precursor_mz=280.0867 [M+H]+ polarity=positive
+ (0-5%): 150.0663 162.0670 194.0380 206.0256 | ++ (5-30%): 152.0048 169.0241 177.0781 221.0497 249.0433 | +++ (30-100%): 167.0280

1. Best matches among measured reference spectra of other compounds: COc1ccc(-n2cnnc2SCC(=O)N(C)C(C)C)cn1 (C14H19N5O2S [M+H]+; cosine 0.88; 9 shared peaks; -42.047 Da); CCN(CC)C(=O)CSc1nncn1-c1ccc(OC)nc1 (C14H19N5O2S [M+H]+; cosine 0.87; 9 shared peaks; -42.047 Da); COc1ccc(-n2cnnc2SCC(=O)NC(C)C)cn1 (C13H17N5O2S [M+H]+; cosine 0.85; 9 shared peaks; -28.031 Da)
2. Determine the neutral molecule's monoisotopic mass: 279.0790
3. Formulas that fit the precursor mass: C11H13N5O2S (+1.5 ppm), C10H15ClFN3O3 (+3.0 ppm), C9H15FN3O4P (+3.6 ppm); 28 CHNOPSFCl formulas within 10 ppm
4. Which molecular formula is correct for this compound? C11H13N5O2S
5. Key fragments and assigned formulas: 249.0433 C10H9N4O2S+; 221.0497 C9H9N4OS+; 177.0781 C8H9N4O+
6. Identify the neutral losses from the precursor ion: CH5N (methylamine) to 249.0433
7. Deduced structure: CNC(=O)CSc1nncn1-c1ccc(OC)nc1
8. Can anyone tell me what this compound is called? 2-{[4-(6-methoxypyridin-3-yl)-4H-1,2,4-triazol-3-yl]sulfanyl}-N-methylacetamide
9. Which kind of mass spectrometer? Bruker timsTOF Pro 2
10. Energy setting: 40 eV
11. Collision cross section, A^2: 161.7
